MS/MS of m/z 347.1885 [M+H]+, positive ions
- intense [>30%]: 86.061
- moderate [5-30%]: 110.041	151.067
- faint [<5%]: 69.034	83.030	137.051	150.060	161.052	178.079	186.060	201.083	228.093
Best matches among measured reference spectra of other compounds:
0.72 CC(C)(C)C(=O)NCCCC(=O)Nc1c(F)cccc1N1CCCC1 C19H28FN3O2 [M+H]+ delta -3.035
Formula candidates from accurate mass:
C18H23FN4O2 (+2.1 ppm), C12H25F3N4O4 (-4.5 ppm), C13H26N6O3S (+7.3 ppm), C16H22F4N4 (+9.1 ppm); 46 CHNOPSFCl formulas within 10 ppm
Neutral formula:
C18H23FN4O2
Notes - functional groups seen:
amide; benzene ring; pyrazole; aryl fluoride
Candidate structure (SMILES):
CC(C)(C)C(=O)NCCCC(=O)Nc1cc(F)ccc1-n1cccn1
Instrument:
Bruker timsTOF Pro 2
Which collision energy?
60 eV
CCS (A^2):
183.4
